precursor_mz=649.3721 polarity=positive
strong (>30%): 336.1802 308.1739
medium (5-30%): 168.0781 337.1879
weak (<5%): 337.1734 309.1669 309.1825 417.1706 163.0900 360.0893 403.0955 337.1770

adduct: [2M+Na]+
formula: C17H23N5O
precursor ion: C34H46N10NaO2+
fragments: 336.1802 C17H23N5NaO+
rdbe: 9
groups: amide; benzene ring
smiles: O=C(Cn1nnnc1CCCc1ccccc1)NCC1CCC1
instrument: Bruker timsTOF Pro 2
collision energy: 40 eV
ccs: 259.5
